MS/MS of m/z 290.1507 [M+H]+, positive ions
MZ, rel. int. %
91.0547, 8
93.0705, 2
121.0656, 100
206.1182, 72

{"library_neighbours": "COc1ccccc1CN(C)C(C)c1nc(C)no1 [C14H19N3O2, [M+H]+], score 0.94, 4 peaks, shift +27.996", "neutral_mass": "289.1426", "candidate_formulas": "C12H20FN3O4 (-1.2 ppm), C15H19N3O3 (+2.7 ppm), C12H23ClF3NO (+4.8 ppm); 20 CHNOPSFCl formulas within 10 ppm", "formula": "C15H19N3O3", "smiles": "COc1ccccc1CN1CCOCC1c1nc(C)no1", "name": "4-[(2-methoxyphenyl)methyl]-3-(3-methyl-1,2,4-oxadiazol-5-yl)morpholine", "instrument": "Bruker timsTOF Pro 2", "collision_energy": "20 eV", "ccs": "163.1"}
